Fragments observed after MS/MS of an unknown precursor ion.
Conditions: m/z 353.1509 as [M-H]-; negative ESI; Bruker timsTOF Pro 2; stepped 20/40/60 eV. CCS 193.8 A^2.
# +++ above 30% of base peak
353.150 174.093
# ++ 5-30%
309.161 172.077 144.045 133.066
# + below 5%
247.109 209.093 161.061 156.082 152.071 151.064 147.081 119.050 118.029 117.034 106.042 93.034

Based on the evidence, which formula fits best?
C20H22N2O4
Resolved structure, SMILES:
COC(=O)c1c(C)[nH]c(C(=O)N(C)C(C)c2cc3ccccc3o2)c1C
